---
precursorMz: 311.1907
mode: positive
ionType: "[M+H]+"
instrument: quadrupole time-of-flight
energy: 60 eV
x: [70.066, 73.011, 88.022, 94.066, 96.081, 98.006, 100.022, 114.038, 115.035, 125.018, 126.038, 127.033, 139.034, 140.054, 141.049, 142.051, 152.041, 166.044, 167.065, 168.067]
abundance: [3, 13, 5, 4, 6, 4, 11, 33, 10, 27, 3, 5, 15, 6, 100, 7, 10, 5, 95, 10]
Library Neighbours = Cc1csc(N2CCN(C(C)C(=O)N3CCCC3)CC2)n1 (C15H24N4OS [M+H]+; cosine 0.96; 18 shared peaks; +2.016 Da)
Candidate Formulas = C16H32Cl2O (+1.3 ppm), C15H26N4OS (+2.2 ppm), C13H31N2O2PS (-3.1 ppm); 20 CHNOPSFCl formulas within 10 ppm
Formula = C15H26N4OS
Precursor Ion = C15H27N4OS+
Smiles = CCN(CC)C(=O)C(C)N1CCN(c2nc(C)cs2)CC1
Name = N,N-diethyl-2-[4-(4-methyl-1,3-thiazol-2-yl)piperazin-1-yl]propanamide
